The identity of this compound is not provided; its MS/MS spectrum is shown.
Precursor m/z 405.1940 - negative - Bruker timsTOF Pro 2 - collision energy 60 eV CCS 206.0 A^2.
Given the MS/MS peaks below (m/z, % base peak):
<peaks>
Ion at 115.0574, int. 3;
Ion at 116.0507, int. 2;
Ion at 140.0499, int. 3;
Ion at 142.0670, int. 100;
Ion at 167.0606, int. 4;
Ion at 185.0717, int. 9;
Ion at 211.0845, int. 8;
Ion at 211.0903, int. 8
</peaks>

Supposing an [M+HCOO]- ion, M works out to 405.1940 - 44.9982 = 360.1958 Da.
Elemental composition C22H24N4O (+2.2 ppm, RDBE 13), picked from 49 formulas within 10 ppm.
Proposed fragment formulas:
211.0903 C13H11N2O-, loss of C10H14N2O2
142.0670 C10H8N-, loss of C13H17N3O3
Our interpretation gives 5-phenyl-N-{1-[(pyridin-4-yl)methyl]piperidin-4-yl}-1H-pyrrole-2-carboxamide (C22H24N4O): N(C(=O)c1ccc(-c2ccccc2)[nH]1)C1CCN(Cc2ccncc2)CC1
